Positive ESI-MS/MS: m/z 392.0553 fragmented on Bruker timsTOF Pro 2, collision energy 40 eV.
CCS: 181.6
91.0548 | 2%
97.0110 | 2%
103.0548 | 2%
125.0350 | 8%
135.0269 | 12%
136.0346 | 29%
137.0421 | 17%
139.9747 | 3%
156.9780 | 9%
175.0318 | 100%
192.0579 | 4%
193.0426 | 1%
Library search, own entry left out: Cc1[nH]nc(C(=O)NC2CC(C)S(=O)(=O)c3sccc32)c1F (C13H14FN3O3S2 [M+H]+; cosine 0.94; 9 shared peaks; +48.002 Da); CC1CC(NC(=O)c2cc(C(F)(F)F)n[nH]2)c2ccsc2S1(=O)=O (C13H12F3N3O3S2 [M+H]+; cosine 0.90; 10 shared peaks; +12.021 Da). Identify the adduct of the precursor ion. [M+H]+. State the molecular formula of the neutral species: C14H15F2N3O4S2. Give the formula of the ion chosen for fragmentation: C14H16F2N3O4S2+. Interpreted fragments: 175.0318 C6H5F2N2O2+, 156.9780 C6H5OS2+, 137.0421 C8H9S+. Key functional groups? amide, sulfone, thiophene, pyrazole. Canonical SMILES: CC1CC(NC(=O)c2cc(OC(F)F)n(C)n2)c2ccsc2S1(=O)=O.
